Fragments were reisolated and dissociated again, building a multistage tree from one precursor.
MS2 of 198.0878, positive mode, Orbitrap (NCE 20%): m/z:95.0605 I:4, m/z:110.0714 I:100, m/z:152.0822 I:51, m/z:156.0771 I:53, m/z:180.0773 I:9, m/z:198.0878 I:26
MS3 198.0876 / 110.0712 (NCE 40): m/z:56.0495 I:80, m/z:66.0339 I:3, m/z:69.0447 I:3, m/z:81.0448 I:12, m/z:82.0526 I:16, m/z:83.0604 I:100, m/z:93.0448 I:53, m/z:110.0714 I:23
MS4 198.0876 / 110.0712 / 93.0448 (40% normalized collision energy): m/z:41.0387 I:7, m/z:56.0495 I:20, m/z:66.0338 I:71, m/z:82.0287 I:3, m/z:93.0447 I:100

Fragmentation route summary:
C8H12N3O3+, minus C3H4O3 gives C5H8N3+, minus H3N gives C5H5N2+
- Precursor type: [M+H]+
- Top-ranked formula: C8H11N3O3
- From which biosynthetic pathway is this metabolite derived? Amino acids and Peptides; Small peptides
- Give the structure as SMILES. C(C)(=O)NC(Cc1cnc[nH]1)C(=O)O
- Any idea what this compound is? N-Acetyl-L-histidine
- Reported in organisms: Caenorhabditis elegans
